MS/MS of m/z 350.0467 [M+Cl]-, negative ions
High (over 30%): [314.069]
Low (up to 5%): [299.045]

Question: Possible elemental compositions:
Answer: C11H19F2NO3S2 (-0.5 ppm), C16H14ClN3O2 (-0.5 ppm), C8H16Cl2FN7O (-1.4 ppm), C9H14ClN9S (-2.7 ppm); 24 CHNOPSFCl formulas within 5 ppm
Question: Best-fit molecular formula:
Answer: C16H14ClN3O2
Question: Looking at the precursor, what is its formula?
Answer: C16H14Cl2N3O2-
Question: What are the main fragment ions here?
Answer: 314.069 C16H13ClN3O2-, 299.045 C15H10ClN3O2-
Question: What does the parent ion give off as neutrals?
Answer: ClH (hydrogen chloride) to 314.069
Question: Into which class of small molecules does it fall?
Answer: Benzodiazines
Question: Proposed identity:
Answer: Tyrphostin
Question: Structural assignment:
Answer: COc1cc2ncnc(Nc3cccc(Cl)c3)c2cc1OC
Question: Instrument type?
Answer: Orbitrap ID-X
Question: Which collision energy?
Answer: NCE 20
